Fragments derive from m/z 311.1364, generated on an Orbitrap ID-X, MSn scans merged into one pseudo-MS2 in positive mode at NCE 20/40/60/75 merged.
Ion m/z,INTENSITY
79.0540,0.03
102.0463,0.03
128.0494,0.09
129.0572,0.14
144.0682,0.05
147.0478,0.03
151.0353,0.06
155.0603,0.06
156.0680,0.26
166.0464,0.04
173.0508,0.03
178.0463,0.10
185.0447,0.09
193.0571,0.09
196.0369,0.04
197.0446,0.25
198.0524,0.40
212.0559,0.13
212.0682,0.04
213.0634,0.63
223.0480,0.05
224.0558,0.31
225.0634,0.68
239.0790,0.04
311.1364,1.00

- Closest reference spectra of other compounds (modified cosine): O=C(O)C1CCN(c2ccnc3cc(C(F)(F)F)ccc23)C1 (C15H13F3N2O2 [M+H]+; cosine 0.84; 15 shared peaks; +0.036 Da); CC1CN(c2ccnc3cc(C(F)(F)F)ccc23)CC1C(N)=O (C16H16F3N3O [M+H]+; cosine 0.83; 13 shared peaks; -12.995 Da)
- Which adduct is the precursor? [M+H]+
- So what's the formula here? C16H17F3N2O
- Fragmentation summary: 225.0634 C11H8F3N2+; 224.0558 C11H7F3N2+; 213.0634 C10H8F3N2+; 198.0524 C10H7F3N+; 156.0680 C10H8N2+
- Identify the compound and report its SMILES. OCC1CCCN(c2ccnc3cc(C(F)(F)F)ccc23)C1
- Identify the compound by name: {1-[7-(trifluoromethyl)quinolin-4-yl]piperidin-3-yl}methanol
